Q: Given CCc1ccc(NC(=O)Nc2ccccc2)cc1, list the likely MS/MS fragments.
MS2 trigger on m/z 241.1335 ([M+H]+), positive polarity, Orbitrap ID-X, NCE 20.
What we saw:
**above 30% of base peak** 94.0647 [C6H8N+]	241.1337 [C15H17N2O+]	122.0961 [C8H12N+]
**below 5%** 148.0755 [C9H10NO+]
